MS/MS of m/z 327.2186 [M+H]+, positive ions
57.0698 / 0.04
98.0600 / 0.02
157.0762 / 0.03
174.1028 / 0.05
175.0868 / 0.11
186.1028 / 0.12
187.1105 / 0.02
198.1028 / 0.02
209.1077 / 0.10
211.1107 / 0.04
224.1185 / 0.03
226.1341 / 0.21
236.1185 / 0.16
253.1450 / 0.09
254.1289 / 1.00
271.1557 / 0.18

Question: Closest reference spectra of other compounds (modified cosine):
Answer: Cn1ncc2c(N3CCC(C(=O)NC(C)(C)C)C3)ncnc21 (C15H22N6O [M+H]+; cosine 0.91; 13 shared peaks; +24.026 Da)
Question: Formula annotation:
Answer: C19H26N4O
Question: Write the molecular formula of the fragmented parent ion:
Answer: C19H27N4O+
Question: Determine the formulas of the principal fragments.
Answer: 271.1557 C15H19N4O+, 254.1289 C15H16N3O+, 226.1341 C14H16N3+
Question: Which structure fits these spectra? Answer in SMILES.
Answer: c1(N2CCC(C(=O)NC(C)(C)C)C2)ccc2c(C)cc(C)nc2n1
Question: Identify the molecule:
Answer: N-tert-butyl-1-(5,7-dimethyl-1,8-naphthyridin-2-yl)pyrrolidine-3-carboxamide
Question: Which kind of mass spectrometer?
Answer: Orbitrap ID-X
Question: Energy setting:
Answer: 60% (normalized)
